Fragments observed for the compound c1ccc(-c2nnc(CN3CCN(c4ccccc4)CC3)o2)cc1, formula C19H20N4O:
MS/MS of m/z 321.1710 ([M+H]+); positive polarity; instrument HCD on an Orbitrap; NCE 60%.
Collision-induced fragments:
| # | mass | I(rel) |
| --- | --- | --- |
| 1 | 42.0338 | 6 |
| 2 | 70.0650 | 100 |
| 3 | 104.0493 | 17 |
| 4 | 132.0807 | 63 |
| 5 | 160.0994 | 18 |
| 6 | 175.1230 | 24 |
